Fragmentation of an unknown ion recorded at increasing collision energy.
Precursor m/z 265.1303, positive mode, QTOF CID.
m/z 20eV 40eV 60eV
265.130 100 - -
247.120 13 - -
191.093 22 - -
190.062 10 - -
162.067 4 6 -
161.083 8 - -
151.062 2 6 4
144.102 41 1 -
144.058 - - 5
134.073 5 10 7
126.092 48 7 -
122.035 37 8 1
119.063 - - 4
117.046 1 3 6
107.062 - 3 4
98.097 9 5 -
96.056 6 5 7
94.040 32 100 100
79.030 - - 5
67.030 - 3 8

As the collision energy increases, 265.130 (C12H17N4O3+) gives way to 94.040 (C4H4N3+) as the dominant ion.
Question: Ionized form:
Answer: [M+H]+
Question: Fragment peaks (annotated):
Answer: 247.120 C12H15N4O2+; 191.093 C9H11N4O+; 144.102 C7H14NO2+; 126.092 C7H12NO+; 122.035 C5H4N3O+; 94.040 C4H4N3+
Question: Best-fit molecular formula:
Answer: C12H16N4O3
Question: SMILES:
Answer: CC(CN(C(=O)c1nccnc1N)C1CC1)C(=O)O
Question: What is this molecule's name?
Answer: 3-[1-(3-aminopyrazin-2-yl)-N-cyclopropylformamido]-2-methylpropanoic acid
